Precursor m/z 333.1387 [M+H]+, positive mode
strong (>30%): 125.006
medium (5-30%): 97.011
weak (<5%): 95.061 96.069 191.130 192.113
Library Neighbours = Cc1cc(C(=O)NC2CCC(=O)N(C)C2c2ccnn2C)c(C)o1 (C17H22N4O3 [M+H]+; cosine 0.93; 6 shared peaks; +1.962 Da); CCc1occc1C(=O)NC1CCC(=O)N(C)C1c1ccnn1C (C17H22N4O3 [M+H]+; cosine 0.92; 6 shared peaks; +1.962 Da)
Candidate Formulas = C9H20N10S2 (+0.1 ppm), C16H20N4O2S (+2.2 ppm), C14H22FN2O4P (+3.9 ppm), C8H16F4N8O2 (-5.5 ppm); 65 CHNOPSFCl formulas within 10 ppm
Formula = C16H20N4O2S
Fragments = 125.006 C6H5OS+; 97.011 C5H5S+; 96.069 C5H8N2+
Smiles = Cc1sccc1C(=O)NC1CCC(=O)N(C)C1c1ccnn1C
Name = 2-methyl-N-[(2R,3R)-1-methyl-2-(1-methyl-1H-pyrazol-5-yl)-6-oxopiperidin-3-yl]thiophene-3-carboxamide
Instrument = Bruker timsTOF Pro 2
Collision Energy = 40 eV
Ccs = 181.4
